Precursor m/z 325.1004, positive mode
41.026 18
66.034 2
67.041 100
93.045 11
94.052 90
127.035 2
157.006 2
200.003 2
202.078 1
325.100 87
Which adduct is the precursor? [M+H]+. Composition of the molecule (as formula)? C18H16N2O2S. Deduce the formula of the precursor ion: C18H17N2O2S+. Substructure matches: sulfonamide; benzene ring; pyridine. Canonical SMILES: Cc1ccc(-c2ccc(S(=O)(=O)Nc3cccnc3)cc2)cc1. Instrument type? Orbitrap ID-X, MSn scans merged into one pseudo-MS2. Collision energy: NCE 20/40/45/60 merged.
